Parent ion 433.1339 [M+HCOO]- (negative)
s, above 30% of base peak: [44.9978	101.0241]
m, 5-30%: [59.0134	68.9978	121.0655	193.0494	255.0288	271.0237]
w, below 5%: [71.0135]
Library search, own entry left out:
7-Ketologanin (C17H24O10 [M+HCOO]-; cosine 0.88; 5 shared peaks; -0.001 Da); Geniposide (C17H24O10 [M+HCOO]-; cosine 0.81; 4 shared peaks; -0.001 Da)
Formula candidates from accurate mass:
C17H24O10 (-3.2 ppm), C17H15F3N8 (-3.8 ppm), C19H18F6N2 (-4.4 ppm), C14H19ClF2N8O (+4.8 ppm); 67 CHNOPSFCl formulas within 5 ppm
Predicted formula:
C17H24O10
Class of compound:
Lipids and lipid-like molecules > Prenol lipids > Terpene glycosides
Candidate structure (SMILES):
COC(=O)C1=COC(OC2OC(CO)C(O)C(O)C2O)C2C(C)CC(=O)C12
What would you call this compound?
Verbenalin
Which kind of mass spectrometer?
Orbitrap ID-X
CE:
60% (normalized)
